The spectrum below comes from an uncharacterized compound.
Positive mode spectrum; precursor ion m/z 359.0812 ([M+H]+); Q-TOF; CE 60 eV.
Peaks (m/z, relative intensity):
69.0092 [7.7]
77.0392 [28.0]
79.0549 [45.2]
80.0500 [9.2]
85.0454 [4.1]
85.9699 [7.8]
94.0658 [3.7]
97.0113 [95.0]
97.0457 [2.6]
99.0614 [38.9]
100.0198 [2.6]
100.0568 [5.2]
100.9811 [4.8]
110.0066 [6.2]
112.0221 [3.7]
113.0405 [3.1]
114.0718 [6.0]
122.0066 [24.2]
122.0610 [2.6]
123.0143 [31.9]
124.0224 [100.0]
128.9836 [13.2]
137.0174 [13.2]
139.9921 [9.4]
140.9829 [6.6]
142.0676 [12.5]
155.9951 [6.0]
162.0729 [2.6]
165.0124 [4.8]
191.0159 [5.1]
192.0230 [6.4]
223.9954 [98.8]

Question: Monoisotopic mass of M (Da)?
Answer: 358.0734
Question: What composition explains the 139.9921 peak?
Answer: C4H2N3OS+
Question: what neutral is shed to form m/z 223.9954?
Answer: C6H11F2N
Question: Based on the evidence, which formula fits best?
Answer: C14H16F2N4OS2
Question: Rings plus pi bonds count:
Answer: 8
Question: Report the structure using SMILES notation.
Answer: Cc1ccsc1-c1nsc(NC(=O)N2CCCC(F)(F)CC2)n1
